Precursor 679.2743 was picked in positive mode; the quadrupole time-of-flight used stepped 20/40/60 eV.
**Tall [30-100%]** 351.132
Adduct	[2M+Na]+
Formula	C18H20N2O4
Fragments	351.132 C18H20N2NaO4+
